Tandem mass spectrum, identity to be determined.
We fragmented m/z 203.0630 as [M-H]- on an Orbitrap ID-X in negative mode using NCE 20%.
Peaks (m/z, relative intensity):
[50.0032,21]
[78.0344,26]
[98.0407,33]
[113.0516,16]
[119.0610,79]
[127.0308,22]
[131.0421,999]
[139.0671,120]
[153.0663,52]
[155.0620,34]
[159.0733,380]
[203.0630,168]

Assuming [M-H]-, subtracting the adduct gives 203.0630 + 1.0073 = 204.0703 Da for the neutral.
With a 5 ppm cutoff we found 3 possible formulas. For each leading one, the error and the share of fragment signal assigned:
C13H13Cl -1.5 ppm, 0%
C11H9FN2O +1.9 ppm, 20%
C8H10F2N2O2 -3.7 ppm, 100%
The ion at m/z 131.0421 discriminates the candidates: C8H10F2N2O2 gives C5H5F2N2-, while C11H9FN2O offers no subformula.
Top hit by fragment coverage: C8H10F2N2O2 [-3.7 ppm, RDBE 4]
Product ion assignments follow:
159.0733 C7H9F2N2-, loss of carbon dioxide (CO2)
155.0620 C7H8FN2O-, loss of CHFO
153.0663 C7H9N2O2-, loss of CF2
139.0671 C7H8FN2-, loss of CHFO2
131.0421 C5H5F2N2-, loss of C3H4O2
119.0610 C7H7N2-, loss of CH2F2O2
All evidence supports C8H10F2N2O2 with the connectivity CCn1nc(C)c(C(=O)O)c1C(F)F.
